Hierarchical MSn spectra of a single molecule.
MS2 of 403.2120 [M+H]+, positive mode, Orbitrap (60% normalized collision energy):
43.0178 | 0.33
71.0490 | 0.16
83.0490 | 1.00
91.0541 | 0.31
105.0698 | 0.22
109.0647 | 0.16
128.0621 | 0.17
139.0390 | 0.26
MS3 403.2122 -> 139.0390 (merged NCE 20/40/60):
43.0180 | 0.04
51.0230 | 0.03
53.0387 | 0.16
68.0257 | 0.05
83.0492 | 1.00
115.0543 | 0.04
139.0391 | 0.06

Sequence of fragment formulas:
C23H31O6+ -(C16H24O3)-> C7H7O3+
Q: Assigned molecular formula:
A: C23H30O6
Q: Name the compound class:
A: Pyrans / Pyranones and derivatives
Q: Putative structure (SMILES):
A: COc1cc(C=CC=CC=CC(C)=CC2(C)OC(C)C(C)(O)C2O)oc(=O)c1C
Q: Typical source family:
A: Trichocomaceae
